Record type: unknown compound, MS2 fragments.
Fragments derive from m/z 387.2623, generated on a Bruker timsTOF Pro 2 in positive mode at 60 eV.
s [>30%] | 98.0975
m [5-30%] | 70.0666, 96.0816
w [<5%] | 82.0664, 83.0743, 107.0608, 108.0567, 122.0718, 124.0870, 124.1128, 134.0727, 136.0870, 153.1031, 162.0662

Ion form [M+H]+; neutral M computed as 387.2623 - 1.0073 = 386.2550.
Candidate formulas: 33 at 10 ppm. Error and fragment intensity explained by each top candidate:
C21H33F3N2O +1.4 ppm, 100%
C19H30N8O +2.0 ppm, 100%
C23H34N2O3 -5.0 ppm, 100%
C18H34N4O5 +5.4 ppm, 99%
The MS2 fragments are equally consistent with C19H30N8O and with C23H34N2O3; C19H30N8O is the formula (+2.0 ppm, RDBE 9).
Sub-formulas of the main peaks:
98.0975 C6H12N+, loss of C13H19N7O
96.0816 C6H10N+, loss of C13H21N7O
83.0743 C5H9N+, loss of C14H22N7O
70.0666 C4H8N+, loss of C15H23N7O
Fragment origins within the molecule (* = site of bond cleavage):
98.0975 *C1CCN(C)CC1
96.0816 *C1CCN(C)CC1
Compound: Cc1c(C(=O)NC2CCN(C3CCN(C)CC3)CC2)nnn1-c1ccn(C)n1; Formula: C19H30N8O
